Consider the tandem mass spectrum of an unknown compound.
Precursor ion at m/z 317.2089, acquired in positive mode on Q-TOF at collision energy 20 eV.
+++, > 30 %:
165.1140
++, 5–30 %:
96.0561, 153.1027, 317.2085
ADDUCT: [M+H]+
NEUTRAL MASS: 316.2012
PRECURSOR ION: C16H25N6O+
FRAGMENTS: 165.1140 C8H13N4+, 153.1027 C8H13N2O+, 96.0561 C4H6N3+
FORMULA: C16H24N6O
RDBE: 8
GROUPS: tertiary amine, pyridine, pyrrolidine
SMILES: CN(C)Cc1cc(OC2CCN(Cc3cnn(C)n3)C2)ccn1
